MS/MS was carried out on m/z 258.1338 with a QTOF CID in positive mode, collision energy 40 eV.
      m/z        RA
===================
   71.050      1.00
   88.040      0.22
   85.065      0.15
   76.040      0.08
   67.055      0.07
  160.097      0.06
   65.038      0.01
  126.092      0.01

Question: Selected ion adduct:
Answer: [M+H]+
Question: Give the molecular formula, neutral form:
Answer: C12H19NO5
Question: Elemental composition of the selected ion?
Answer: C12H20NO5+
Question: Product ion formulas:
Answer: 88.040 C3H6NO2+, 85.065 C5H9O+, 76.040 C2H6NO2+, 71.050 C4H7O+, 67.055 C5H7+
Question: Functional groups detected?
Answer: carboxylic acid; amide
Question: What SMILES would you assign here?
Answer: O=C(O)CN(C(=O)C1CCCO1)C1CCOCC1
Question: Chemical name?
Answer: 2-[N-(oxan-4-yl)-1-(oxolan-2-yl)formamido]acetic acid
